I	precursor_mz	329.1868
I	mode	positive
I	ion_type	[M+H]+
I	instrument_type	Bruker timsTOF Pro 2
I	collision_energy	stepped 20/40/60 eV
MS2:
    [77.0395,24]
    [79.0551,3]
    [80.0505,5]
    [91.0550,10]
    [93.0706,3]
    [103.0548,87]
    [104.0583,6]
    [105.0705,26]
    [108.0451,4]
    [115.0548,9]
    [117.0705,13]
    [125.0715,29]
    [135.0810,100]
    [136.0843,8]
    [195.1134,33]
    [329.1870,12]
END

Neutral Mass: 328.1787
Precursor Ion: C19H25N2O3+
Fragments: 195.1134 C10H15N2O2+, 135.0810 C9H11O+, 103.0548 C8H7+
Diagnostic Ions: 91.0550 = benzyl/tropylium, 77.0395 = phenyl
Formula: C19H24N2O3
Rdbe: 9
Groups: methoxy; secondary amine; benzene ring; pyridine
Smiles: COCC(NCc1ccnc(OC2CCOC2)c1)c1ccccc1
Name: (2-methoxy-1-phenylethyl)({[2-(oxolan-3-yloxy)pyridin-4-yl]methyl})amine
